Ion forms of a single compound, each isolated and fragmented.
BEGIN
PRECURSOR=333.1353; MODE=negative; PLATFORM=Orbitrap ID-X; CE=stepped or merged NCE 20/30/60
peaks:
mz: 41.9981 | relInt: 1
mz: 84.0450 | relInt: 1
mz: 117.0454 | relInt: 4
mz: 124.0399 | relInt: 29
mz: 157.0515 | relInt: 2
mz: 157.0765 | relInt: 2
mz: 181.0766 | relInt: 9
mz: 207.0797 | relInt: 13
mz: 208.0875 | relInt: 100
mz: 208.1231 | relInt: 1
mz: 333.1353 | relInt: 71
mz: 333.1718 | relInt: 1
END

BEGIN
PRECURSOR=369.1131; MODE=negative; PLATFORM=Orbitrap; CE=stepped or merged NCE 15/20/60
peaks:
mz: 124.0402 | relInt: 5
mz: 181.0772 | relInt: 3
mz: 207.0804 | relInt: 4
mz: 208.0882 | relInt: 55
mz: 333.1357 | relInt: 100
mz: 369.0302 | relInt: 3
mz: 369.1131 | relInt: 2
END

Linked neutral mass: 334.1426 from 333.1353 as [M-H]-; 334.1437 from 369.1131 as [M+Cl]-
Give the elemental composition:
C19H18N4O2
Key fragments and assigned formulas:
from the [M-H]- precursor, 208.0875 C13H10N3-, 207.0797 C13H9N3-, 124.0399 C6H6NO2-, 117.0454 C7H5N2-
Assigned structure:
O=C(CNC(=O)C1CC1)Nc1ccc(-n2cnc3ccccc32)cc1
